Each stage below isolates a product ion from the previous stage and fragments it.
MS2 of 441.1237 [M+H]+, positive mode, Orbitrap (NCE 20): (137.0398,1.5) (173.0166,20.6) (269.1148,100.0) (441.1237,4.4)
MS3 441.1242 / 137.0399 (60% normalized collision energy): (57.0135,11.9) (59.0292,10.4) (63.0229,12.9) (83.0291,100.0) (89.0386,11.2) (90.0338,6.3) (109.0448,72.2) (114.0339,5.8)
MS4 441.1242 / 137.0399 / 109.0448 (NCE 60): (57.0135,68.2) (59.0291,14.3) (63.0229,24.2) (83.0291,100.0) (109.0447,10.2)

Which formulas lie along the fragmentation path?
C21H19ClFN6O2+, minus C13H13ClN6O gives C8H6FO+, minus CO gives C7H6F+
{"formula": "C21H18ClFN6O2", "class": "Pyrimidines and pyrimidine derivatives", "smiles": "Cn1nccc1Nc1nccc(-c2ccn(C(CO)c3ccc(Cl)c(F)c3)c(=O)c2)n1", "name": "Ravoxertinib"}
